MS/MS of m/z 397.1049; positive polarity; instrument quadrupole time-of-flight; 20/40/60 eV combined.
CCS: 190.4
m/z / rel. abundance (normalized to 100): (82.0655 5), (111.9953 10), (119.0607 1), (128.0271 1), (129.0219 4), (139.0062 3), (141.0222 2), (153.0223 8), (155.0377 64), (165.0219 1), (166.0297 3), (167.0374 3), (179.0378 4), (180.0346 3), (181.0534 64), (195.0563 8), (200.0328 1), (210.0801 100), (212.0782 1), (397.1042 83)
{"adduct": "[M+H]+", "formula": "C18H16ClF3N4O", "smiles": "FC(F)(F)c1ccc2oc(CN3CCN(c4ccc(Cl)cn4)CC3)nc2c1"}
